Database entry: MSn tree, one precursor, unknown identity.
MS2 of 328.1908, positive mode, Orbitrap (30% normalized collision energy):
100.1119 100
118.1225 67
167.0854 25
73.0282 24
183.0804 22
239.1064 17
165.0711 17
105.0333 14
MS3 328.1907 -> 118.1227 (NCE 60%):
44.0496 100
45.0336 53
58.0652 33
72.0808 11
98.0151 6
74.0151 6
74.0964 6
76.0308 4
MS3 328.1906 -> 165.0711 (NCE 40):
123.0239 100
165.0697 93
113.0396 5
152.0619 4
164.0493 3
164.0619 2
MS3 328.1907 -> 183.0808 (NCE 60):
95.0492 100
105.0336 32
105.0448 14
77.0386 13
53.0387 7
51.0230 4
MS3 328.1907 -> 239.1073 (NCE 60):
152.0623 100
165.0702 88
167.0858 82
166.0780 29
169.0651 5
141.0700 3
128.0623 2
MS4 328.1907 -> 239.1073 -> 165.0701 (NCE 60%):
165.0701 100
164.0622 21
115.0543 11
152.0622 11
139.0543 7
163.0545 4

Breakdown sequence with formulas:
C20H26NO3+ -(C14H10O2)-> C6H16NO+
C20H26NO3+ -(C7H17NO3)-> C13H9+
C20H26NO3+ -(C7H15NO2)-> C13H11O+
C20H26NO3+ -(C4H11NO)-> C16H15O2+ -(C3H6O2)-> C13H9+
Question: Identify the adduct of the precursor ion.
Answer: [M+H]+
Question: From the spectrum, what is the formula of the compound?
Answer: C20H25NO3
Question: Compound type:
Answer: Benzenoids > Benzene and substituted derivatives > Diphenylmethanes
Question: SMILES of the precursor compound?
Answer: c1ccccc1C(O)(C(=O)OCCN(CC)CC)c1ccccc1
Question: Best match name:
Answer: Benactyzine
